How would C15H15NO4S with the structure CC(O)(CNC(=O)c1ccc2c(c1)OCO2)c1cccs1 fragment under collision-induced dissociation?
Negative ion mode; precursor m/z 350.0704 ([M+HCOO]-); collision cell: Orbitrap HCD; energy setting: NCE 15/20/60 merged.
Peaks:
abundant: 44.9977, 220.0607, 304.0640. less abundant: 70.0292, 82.9955, 98.0241. low abundance: 41.9980, 91.0183, 121.0288.
